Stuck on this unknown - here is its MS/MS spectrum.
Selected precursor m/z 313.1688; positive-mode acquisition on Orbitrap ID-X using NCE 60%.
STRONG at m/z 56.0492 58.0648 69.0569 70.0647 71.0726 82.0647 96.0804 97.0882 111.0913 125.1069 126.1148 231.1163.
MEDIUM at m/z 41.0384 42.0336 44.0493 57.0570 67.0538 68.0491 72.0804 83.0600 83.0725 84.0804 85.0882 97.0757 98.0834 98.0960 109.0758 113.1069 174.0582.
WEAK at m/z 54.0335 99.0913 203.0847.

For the [M+H]+ case the neutral comes to 313.1688 - 1.0073 = 312.1615 Da.
Taking C14H24N4O2S from the 13 candidates at 5 ppm (-1.5 ppm error, RDBE 5).
Interpretation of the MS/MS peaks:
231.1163 C10H19N2O2S+, loss of C4H6N2
126.1148 C7H14N2+, loss of C7H11N2O2S
125.1069 C7H13N2+, loss of C7H12N2O2S
111.0913 C6H11N2+, loss of C8H14N2O2S
97.0882 C6H11N+, loss of C8H14N3O2S
82.0647 C5H8N+, loss of C9H17N3O2S
71.0726 C4H9N+, loss of C10H16N3O2S
70.0647 C4H8N+, loss of C10H17N3O2S
58.0648 C3H8N+, loss of C11H17N3O2S
Give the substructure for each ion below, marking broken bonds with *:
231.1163 *CCN1CCCN(S(=O)(=O)C2CC2)CC1
126.1148 *CCN1CCCN(*)CC1
125.1069 *CCN1CCCN(*)CC1
111.0913 *CCn1cc(C)cn1
What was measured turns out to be Cc1cnn(CCN2CCCN(S(=O)(=O)C3CC3)CC2)c1, i.e. C14H24N4O2S.
